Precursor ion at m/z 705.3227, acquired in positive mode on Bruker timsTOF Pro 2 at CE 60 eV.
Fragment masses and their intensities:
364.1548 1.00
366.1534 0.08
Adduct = [2M+Na]+
Formula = C17H27NO4S
Rdbe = 5
